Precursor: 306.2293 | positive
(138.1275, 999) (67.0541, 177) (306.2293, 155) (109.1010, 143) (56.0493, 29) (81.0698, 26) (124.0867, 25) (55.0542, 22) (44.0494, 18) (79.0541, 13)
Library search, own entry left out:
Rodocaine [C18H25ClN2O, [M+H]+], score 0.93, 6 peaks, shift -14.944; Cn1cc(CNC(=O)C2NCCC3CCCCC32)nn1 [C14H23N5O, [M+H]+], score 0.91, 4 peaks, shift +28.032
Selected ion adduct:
[M+H]+
Give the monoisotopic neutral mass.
305.2216
Which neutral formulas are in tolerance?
C16H27N5O (+1.5 ppm), C13H28FN5O2 (-2.2 ppm), C16H35NS2 (+3.1 ppm), C14H32N3O2P (-3.9 ppm); 5 CHNOPSFCl formulas within 5 ppm
Composition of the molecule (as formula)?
C16H27N5O
Label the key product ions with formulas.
138.1275 C9H16N+; 109.1010 C8H13+; 67.0541 C5H7+
Please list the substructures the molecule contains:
amide, secondary amine, piperidine
Elucidated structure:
CCn1nc(C)c(CNC(=O)C2NCCC3CCCCC32)n1
Instrument:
Orbitrap ID-X, MSn scans merged into one pseudo-MS2
Which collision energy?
NCE 20/30/40/60 merged
